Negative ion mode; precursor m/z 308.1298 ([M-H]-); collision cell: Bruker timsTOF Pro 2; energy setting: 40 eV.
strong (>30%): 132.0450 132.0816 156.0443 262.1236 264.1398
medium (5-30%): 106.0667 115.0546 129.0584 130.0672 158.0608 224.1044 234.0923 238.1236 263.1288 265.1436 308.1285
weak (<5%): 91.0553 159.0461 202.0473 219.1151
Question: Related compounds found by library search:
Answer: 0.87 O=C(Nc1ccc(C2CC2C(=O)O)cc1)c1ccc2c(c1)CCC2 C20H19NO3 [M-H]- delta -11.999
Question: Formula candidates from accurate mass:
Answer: C19H19NO3 (+1.9 ppm), C14H19F4NO2 (+6.1 ppm), C17H18F3NO (+9.8 ppm); 32 CHNOPSFCl formulas within 10 ppm
Question: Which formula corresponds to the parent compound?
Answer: C19H19NO3
Question: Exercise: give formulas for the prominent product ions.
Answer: 264.1398 C18H18NO-, 262.1236 C18H16NO-, 132.0816 C9H10N-
Question: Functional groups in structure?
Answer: carboxylic acid; amide; benzene ring
Question: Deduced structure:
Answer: CCc1ccccc1C(=O)Nc1ccc(C2CC2C(=O)O)cc1
Question: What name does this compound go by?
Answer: rac-(1R,2R)-2-[4-(2-ethylbenzamido)phenyl]cyclopropane-1-carboxylic acid
